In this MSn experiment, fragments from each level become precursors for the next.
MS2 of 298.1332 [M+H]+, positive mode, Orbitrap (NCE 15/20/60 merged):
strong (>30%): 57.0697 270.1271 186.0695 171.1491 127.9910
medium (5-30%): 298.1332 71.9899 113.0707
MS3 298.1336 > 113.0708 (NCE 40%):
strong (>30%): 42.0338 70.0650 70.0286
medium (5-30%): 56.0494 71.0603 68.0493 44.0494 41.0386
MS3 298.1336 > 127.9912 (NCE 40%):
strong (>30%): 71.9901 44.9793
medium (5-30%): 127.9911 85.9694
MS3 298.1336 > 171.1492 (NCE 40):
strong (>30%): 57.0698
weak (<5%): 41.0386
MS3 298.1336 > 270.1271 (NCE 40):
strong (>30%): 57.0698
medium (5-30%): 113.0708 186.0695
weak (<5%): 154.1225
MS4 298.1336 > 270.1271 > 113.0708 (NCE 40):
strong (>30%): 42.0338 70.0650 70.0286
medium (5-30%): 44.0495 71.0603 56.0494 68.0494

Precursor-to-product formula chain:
C12H20N5O2S+ -(C7H11N3OS)-> C5H9N2O+
C12H20N5O2S+ -(C9H18N2O)-> C3H2N3OS+
C12H20N5O2S+ -(C3HN3OS)-> C9H19N2O+
C12H20N5O2S+ -(N2)-> C12H20N3O2S+ -(C7H11NOS)-> C5H9N2O+
- Determine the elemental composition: C12H19N5O2S
- In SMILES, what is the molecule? CC(C)(C)C(=O)N1CCN(C(=O)Nc2cnns2)CC1
